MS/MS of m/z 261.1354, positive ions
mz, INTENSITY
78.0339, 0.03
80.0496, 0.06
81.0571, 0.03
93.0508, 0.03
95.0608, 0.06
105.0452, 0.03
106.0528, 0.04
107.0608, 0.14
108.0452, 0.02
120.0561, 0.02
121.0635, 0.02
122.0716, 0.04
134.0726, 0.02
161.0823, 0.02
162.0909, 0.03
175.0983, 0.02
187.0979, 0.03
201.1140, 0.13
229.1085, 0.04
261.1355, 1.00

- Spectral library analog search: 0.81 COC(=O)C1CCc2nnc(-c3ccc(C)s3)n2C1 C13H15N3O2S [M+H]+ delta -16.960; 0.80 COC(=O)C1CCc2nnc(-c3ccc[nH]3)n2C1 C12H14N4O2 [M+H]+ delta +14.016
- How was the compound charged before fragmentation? [M+H]+
- Formula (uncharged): C13H16N4O2
- Rings/DBs: 8
- Translate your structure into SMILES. COC(=O)C1CCc2nnc(-c3cccn3C)n2C1
- Instrument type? Bruker timsTOF Pro 2
- Collision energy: 20/40/60 eV combined
- Collision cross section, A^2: 156.8
